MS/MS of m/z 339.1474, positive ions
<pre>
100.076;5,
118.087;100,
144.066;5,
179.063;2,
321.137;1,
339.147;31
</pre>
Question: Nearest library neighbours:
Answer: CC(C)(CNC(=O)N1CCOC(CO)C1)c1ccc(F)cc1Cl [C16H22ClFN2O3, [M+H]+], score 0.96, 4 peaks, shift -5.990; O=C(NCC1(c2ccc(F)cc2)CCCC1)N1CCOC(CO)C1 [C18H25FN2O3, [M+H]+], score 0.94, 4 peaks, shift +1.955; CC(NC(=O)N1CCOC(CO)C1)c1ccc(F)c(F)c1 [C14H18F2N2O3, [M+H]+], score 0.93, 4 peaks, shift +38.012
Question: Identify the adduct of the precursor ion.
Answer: [M+H]+
Question: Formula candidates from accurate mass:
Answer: C12H20F2N4O5 (-0.2 ppm), C17H23ClN2O3 (+1.2 ppm), C12H20F6N2O2 (-8.2 ppm), C15H22ClF3N2O (+8.4 ppm), C12H21ClF2N6O (-9.5 ppm); 52 CHNOPSFCl formulas within 10 ppm
Question: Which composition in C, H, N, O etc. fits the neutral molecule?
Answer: C17H23ClN2O3
Question: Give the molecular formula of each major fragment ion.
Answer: 144.066 C6H10NO3+; 118.087 C5H12NO2+; 100.076 C5H10NO+
Question: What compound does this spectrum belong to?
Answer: N-{[1-(4-chlorophenyl)cyclobutyl]methyl}-2-(hydroxymethyl)morpholine-4-carboxamide
Question: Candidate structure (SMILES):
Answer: C1CN(C(=O)NCC2(c3ccc(Cl)cc3)CCC2)CC(CO)O1
Question: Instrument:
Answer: Bruker timsTOF Pro 2
Question: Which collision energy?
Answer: 20 eV
Question: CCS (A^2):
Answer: 170.2
